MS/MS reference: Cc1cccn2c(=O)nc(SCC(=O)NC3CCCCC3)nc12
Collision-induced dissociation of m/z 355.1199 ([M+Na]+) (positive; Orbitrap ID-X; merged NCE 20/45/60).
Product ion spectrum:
MZ = 56.0493 83.0850 114.0908 167.0272 355.1195
height = 13 4 89 6 100
